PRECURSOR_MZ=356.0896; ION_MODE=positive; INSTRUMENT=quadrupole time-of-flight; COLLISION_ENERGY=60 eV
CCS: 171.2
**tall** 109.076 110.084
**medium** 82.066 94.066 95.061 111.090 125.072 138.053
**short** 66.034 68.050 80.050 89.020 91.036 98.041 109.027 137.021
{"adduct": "[M+H]+", "formula": "C12H16F3N3O4S", "smiles": "Cc1nn(C)c(C)c1S(=O)(=O)N1CC(C(=O)O)C(C(F)(F)F)C1"}
